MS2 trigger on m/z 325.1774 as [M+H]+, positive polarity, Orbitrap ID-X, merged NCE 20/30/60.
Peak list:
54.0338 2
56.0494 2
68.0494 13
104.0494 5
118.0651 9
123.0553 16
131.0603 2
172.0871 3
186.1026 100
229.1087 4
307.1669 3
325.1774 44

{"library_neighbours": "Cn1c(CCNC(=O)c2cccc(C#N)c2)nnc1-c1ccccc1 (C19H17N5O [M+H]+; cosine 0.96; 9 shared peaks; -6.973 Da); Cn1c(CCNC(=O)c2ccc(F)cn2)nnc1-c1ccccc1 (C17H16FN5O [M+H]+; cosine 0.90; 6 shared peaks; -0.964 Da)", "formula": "C17H20N6O", "rdbe": "11", "smiles": "Cc1cc(C(=O)NCCc2nnc(-c3ccccc3)n2C)n(C)n1"}
